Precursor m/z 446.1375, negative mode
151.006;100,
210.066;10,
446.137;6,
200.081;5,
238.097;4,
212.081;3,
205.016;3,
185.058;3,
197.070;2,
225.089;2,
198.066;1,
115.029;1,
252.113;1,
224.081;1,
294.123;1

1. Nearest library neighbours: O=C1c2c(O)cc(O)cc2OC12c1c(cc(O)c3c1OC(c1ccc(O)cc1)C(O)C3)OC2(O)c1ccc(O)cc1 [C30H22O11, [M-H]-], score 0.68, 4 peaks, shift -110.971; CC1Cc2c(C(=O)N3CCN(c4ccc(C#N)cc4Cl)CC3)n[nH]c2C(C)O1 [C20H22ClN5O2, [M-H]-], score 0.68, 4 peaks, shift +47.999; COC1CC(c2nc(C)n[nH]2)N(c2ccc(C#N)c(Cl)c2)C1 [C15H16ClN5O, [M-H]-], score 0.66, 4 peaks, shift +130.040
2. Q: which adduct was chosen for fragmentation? [M-H]-
3. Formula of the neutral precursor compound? C24H22ClN5O2
4. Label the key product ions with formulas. 210.066 C12H8N3O-; 200.081 C11H10N3O-; 151.006 C7H4ClN2-
5. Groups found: amide, methoxy, nitrile, benzene ring, piperidine, pyrimidine, aryl chloride
6. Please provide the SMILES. O(C)c1ccc(-c2cc(N3CCC(C(=O)Nc4cc(Cl)ccc4C#N)CC3)ncn2)cc1
7. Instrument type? Orbitrap ID-X
8. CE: 45% (normalized)
